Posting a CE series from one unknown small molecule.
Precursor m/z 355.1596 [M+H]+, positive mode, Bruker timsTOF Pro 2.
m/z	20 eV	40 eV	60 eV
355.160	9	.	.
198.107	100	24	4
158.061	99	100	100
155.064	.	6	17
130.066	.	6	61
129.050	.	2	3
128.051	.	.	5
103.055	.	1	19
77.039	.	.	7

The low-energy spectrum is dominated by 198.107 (C9H16N3S+), the high-energy spectrum by 158.061 (C10H8NO+).
- Interpreted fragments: 198.107 C9H16N3S+; 158.061 C10H8NO+; 155.064 C7H11N2S+; 130.066 C9H8N+
- What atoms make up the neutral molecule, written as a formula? C19H22N4OS
- In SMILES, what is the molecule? Cc1nc(N2CCN(C(=O)c3c(C)[nH]c4ccccc34)CC2)sc1C
